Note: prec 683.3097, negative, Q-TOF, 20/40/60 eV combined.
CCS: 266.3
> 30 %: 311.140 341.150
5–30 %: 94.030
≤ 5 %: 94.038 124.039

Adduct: [2M-H]-
Formula: C19H22N2O4
Smiles: COc1cc(=O)[nH]cc1C(=O)N1CCCC(CO)(c2ccccc2)C1
Name: 5-[3-(hydroxymethyl)-3-phenylpiperidine-1-carbonyl]-4-methoxy-1,2-dihydropyridin-2-one
